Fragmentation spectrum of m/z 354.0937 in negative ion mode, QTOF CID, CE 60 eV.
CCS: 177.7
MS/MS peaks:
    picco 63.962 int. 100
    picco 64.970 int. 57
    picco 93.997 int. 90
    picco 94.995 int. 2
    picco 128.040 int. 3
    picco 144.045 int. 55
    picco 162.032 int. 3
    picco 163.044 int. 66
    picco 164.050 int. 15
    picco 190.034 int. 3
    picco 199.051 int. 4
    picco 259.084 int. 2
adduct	[M-H]-
formula	C15H18FN3O4S
smiles	CNS(=O)(=O)C1CCN(C(=O)c2cc3c(cc2F)NC(=O)CC3)C1
name	1-(7-fluoro-2-oxo-1,2,3,4-tetrahydroquinoline-6-carbonyl)-N-methylpyrrolidine-3-sulfonamide
